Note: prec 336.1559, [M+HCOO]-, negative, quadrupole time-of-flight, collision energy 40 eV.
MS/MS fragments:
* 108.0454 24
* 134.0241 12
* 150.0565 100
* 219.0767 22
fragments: 219.0767 C11H11N2O3-, 150.0565 C8H8NO2-, 134.0241 C7H4NO2-, 108.0454 C6H6NO-
formula: C15H21N3O3
smiles: CC(=O)Nc1cccc(OCCNC(=O)N2CCCC2)c1
name: N-[2-(3-acetamidophenoxy)ethyl]pyrrolidine-1-carboxamide
